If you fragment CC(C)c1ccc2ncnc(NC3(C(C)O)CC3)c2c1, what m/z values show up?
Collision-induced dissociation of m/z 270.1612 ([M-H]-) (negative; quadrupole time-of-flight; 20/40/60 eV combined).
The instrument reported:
Mass	144.081	155.061	168.056	170.073	171.091	182.073	184.089	186.104	197.096	210.104	226.098	226.135	241.123	255.138	270.162
abundance	7	2	3	5	15	13	3	8	14	3	3	10	49	3	100
ann	-	C10H7N2-	C10H6N3-	C10H8N3-	C11H11N2-	C11H8N3-	C11H10N3-	C11H12N3-	-	C13H12N3-	C13H12N3O-	C14H16N3-	C14H15N3O-	C15H17N3O-	C16H20N3O-
